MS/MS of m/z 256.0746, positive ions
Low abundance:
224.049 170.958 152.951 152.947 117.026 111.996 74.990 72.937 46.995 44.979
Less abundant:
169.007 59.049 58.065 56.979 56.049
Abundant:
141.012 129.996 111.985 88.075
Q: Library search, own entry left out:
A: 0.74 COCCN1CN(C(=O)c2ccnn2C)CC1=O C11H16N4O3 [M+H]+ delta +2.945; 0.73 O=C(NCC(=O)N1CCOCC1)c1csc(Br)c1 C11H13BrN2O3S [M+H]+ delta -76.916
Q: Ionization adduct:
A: [M+H]+
Q: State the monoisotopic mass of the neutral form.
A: 255.0678
Q: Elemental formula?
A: C10H13N3O3S
Q: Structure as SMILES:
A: COCCN1CN(C(=O)c2cscn2)CC1=O
Q: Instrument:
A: Orbitrap ID-X, MSn scans merged into one pseudo-MS2
Q: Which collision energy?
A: stepped or merged NCE 15/20/40/60
